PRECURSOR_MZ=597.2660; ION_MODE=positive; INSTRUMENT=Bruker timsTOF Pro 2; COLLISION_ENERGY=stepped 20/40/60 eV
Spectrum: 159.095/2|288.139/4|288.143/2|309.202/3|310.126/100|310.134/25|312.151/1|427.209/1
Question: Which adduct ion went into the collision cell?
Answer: [2M+Na]+
Question: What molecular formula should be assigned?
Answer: C14H17N5O2
